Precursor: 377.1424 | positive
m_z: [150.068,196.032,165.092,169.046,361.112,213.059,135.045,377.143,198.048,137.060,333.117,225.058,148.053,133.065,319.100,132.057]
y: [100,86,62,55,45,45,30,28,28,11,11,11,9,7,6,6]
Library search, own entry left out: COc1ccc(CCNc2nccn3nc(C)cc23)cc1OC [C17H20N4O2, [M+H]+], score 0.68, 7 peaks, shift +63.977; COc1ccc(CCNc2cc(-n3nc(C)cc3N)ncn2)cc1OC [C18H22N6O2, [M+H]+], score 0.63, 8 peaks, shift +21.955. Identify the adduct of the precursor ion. [M+H]+. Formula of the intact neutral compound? C18H18F2N4O3. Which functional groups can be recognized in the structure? amide; methoxy; benzene ring; pyridine. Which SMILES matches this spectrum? COc1ccc(CCNC(=O)c2ccc3nnc(C(F)F)n3c2)cc1OC. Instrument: Bruker timsTOF Pro 2. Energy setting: 40 eV. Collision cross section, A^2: 178.6.
